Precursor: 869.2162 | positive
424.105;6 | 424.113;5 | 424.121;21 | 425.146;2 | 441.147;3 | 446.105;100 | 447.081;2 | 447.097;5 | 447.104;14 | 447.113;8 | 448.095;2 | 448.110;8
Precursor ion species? [2M+Na]+. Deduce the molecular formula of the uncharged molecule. C23H21NO5S. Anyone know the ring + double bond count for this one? 14. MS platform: Bruker timsTOF Pro 2. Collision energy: 20 eV. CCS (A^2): 273.8.
